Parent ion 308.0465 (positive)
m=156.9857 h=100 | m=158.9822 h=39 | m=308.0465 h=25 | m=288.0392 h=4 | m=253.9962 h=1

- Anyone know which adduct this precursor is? [M+H-NH3]+
- Give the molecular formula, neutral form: C13H13ClF4N2O
- SMILES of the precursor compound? NC1CCC(C(F)(F)F)N(C(=O)c2cccc(F)c2Cl)C1
- MS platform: Bruker timsTOF Pro 2
- Which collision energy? 20 eV
- Collision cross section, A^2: 152.5
